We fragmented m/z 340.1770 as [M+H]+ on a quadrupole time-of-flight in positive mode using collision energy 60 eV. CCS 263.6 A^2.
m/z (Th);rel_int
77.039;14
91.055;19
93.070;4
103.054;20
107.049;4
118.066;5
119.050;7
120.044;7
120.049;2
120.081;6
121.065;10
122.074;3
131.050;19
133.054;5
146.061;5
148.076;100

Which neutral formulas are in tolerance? C18H21N5O2 (+0.6 ppm), C13H22ClN9 (+3.1 ppm), C17H26ClN3O2 (-4.8 ppm), C15H25N5O2S (-9.4 ppm); 31 CHNOPSFCl formulas within 10 ppm. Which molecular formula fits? C18H21N5O2. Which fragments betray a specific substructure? 91.055 = benzyl/tropylium, 77.039 = phenyl. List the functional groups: amide, secondary amine, benzene ring, piperazine. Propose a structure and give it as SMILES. O=C(C1NCCOc2ccccc21)N1CCN(c2cnccn2)CC1. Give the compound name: 5-[4-(pyrazin-2-yl)piperazine-1-carbonyl]-2,3,4,5-tetrahydro-1,4-benzoxazepine.
